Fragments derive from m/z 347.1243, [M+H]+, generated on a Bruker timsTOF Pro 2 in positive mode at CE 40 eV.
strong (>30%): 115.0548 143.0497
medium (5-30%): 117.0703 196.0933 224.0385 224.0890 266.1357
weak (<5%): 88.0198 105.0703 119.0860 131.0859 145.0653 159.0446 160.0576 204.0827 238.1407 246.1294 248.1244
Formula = C15H20F2N2O3S
Groups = amide, sulfonamide, benzene ring
Smiles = CCCN(CC(F)F)C(=O)c1cc2c(c(S(N)(=O)=O)c1)CCC2
